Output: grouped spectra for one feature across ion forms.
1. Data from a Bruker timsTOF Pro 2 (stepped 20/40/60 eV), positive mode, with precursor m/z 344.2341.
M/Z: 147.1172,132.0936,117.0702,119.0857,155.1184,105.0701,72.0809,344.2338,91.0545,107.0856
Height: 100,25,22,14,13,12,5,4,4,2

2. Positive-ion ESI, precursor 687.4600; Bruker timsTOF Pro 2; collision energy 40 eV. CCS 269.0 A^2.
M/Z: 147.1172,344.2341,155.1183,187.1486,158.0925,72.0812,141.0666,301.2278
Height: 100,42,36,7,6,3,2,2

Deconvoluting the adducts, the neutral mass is 343.2268 from 344.2341 as [M+H]+; 343.2264 from 687.4600 as [2M+H]+.
Based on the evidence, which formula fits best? C20H29N3O2. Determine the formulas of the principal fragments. from the [M+H]+ precursor, 155.1184 C8H15N2O+, 147.1172 C11H15+, 132.0936 C10H12+, 119.0857 C9H11+, 117.0702 C9H9+. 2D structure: CC(C)(C)c1ccc(CNC(=O)NCC2CC(=O)N(C3CC3)C2)cc1.
